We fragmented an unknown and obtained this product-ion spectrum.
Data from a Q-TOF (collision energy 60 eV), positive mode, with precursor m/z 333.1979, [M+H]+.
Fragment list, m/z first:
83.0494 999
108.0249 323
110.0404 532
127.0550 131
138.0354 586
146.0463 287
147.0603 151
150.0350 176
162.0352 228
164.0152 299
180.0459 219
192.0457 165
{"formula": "C19H25FN2O2", "smiles": "CC1CC1C(=O)Nc1ccc(F)cc1C(=O)NC1CCCCCC1"}
